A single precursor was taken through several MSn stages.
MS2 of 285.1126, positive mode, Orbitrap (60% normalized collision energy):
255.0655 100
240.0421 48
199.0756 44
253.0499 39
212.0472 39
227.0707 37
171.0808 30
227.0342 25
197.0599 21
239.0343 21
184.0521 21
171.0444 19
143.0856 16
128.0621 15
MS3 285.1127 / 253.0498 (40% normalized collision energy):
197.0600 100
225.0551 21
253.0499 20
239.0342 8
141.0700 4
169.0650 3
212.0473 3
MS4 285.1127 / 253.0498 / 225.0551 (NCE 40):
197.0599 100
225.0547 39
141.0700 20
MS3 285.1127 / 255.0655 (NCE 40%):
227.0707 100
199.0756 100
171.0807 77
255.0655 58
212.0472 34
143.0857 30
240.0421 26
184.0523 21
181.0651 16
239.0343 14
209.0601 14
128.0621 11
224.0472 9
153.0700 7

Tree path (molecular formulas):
C17H17O4+, minus C2H8 gives C15H9O4+, minus CO gives C14H9O3+
C17H17O4+, minus C2H6 gives C15H11O4+
{"adduct": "[M+H]+", "formula": "C17H16O4", "name": "Benahorin", "smiles": "C=CC(C)(C)c1c2ccoc2c(OC)c2oc(=O)ccc12"}
